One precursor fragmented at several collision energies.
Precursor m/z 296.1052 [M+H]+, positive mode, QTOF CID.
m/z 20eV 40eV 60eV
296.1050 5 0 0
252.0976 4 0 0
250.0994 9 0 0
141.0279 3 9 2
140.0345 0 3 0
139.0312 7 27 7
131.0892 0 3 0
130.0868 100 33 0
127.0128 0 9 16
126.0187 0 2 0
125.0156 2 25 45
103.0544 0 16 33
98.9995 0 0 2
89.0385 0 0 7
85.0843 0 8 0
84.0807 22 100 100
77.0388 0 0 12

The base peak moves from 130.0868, C6H12NO2+, at the lowest energy to 84.0807, C5H10N+, at the highest.
{"formula": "C15H18ClNO3", "smiles": "O=C(O)C1CCCCN1C(=O)CCc1ccc(Cl)cc1"}
